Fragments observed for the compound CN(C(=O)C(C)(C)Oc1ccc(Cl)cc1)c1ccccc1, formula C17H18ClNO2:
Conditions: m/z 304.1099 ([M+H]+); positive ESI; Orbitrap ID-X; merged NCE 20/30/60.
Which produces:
176.1069[100]
148.1117[76]
133.0880[9]
118.0647[7]
91.0538[6]
69.0329[4]
119.0854[4]
120.0803[3]
